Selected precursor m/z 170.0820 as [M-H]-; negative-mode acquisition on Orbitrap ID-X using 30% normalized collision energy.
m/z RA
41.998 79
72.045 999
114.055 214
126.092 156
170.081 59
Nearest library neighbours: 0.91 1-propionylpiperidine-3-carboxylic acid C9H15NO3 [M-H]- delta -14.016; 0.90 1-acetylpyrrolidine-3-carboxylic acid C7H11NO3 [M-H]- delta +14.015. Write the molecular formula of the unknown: C8H13NO3. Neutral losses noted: CO2 (carbon dioxide) to 126.092. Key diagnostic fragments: 41.998 = cyanate. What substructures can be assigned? carboxylic acid; amide; pyrrolidine. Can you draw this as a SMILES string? CCC(=O)N1CCC(C(=O)O)C1.
